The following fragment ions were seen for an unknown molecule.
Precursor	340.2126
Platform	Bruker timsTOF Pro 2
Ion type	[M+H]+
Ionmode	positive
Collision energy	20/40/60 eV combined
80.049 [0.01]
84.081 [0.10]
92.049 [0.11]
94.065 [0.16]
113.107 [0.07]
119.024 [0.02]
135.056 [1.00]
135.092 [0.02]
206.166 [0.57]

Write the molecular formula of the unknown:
C19H25N5O
List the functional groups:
tertiary amine, urea, pyridine, pyrrolidine
Proposed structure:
Cc1cc(NC(=O)N2CCC(CN(C)Cc3cccnc3)C2)ccn1
Name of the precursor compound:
3-({methyl[(pyridin-3-yl)methyl]amino}methyl)-N-(2-methylpyridin-4-yl)pyrrolidine-1-carboxamide
